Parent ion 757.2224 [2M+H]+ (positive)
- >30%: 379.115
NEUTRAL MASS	378.1072
FORMULA	C18H22N2O3S2
INSTRUMENT	Bruker timsTOF Pro 2
COLLISION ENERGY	20 eV
CCS	272.5
